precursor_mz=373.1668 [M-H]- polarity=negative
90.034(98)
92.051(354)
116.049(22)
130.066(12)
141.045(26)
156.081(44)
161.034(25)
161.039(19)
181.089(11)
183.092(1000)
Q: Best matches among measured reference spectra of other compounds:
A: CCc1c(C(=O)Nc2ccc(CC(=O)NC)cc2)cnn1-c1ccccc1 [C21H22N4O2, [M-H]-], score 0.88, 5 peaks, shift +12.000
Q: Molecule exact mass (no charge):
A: 374.1743
Q: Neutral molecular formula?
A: C22H22N4O2
Q: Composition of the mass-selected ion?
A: C22H21N4O2-
Q: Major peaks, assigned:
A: 183.092 C12H11N2-, 92.051 C6H6N-, 90.034 C6H4N-
Q: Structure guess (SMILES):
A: C1CN(C)c2cc(NC(=O)c3cnn(-c4ccccc4)c3C3CC3)ccc2O1
Q: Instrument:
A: Bruker timsTOF Pro 2
Q: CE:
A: 40 eV
Q: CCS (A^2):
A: 201.4
